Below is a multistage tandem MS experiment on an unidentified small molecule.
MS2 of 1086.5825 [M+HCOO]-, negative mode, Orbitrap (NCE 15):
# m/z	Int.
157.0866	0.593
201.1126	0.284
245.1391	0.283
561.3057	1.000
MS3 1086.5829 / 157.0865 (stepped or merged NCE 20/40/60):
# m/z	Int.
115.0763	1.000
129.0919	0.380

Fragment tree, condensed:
C54H88NO21-, minus C46H75NO18 gives C8H13O3-
Question: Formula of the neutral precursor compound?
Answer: C53H87NO19
Question: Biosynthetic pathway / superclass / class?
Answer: Polyketides; Macrolides; Tylosins
Question: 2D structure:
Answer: O(C1CC(C)(O)C(OC(=O)CC(C)C)C(C)O1)C1C(C)OC(OC2C(CC=O)CC(C)C(=O)C=CC(C)=CC(COC3OC(C)C(O)C(OC)C3OC)C(CC)OC(=O)CC(OC(C)=O)C2C)C(O)C1N(C)C
Question: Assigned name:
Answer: Tylvalosin
Question: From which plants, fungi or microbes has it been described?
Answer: Streptomyces thermotolerans
